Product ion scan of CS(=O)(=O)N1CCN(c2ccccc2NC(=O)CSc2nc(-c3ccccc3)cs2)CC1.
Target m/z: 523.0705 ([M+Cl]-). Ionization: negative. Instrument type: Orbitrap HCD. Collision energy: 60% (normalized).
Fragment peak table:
57.9751 0.21
78.9855 0.10
93.9962 0.40
133.0104 0.10
160.0218 1.00
176.0168 0.09
191.9937 0.75
292.0898 0.13
335.1322 0.18
